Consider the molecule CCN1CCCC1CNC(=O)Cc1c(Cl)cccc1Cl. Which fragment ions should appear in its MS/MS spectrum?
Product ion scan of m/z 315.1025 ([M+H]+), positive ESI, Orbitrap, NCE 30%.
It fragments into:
HIGH: 154.0320 188.0930 297.0923 [C15H19Cl2N2+] 315.1031 [C15H21Cl2N2O+]
MID: 112.1119 [C7H14N+] 162.0775
